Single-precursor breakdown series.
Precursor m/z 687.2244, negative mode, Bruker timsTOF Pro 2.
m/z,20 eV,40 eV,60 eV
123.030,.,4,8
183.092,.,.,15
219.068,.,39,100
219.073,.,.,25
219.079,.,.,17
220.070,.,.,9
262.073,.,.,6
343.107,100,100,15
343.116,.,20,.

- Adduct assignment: [2M-H]-
- Dominant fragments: 343.107 C16H16ClN6O-; 183.092 C12H11N2-
- What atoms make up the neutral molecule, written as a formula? C16H17ClN6O
- Annotation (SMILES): CC(C)c1c(C(=O)NCc2nnc[nH]2)cnn1-c1ccccc1Cl
